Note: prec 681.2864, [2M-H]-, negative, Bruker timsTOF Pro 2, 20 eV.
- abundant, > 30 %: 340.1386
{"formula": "C15H18F3N5O"}
